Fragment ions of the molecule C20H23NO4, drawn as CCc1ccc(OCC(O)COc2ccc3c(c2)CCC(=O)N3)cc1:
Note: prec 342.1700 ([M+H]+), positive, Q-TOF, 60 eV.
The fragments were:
1) {91.0553, 20} <C7H7+>
2) {106.0658, 14} <C7H8N+>
3) {118.0659, 19} <C8H8N+>
4) {119.0499, 13} <C8H7O+>
5) {122.0609, 48} <C7H8NO+>
6) {132.0817, 21} <C9H10N+>
7) {134.0609, 56} <C8H8NO+>
8) {135.0680, 32} <C8H9NO+>
9) {146.0607, 27} <C9H8NO+>
10) {147.0685, 27} <C9H9NO+>
11) {148.0761, 22} <C9H10NO+>
12) {163.0635, 100} <C9H9NO2+>
13) {174.0921, 75} <C11H12NO+>
14) {176.0712, 86} <C10H10NO2+>
15) {190.0864, 13} <C11H12NO2+>
16) {204.1029, 13} <C12H14NO2+>
Collision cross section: 187.9
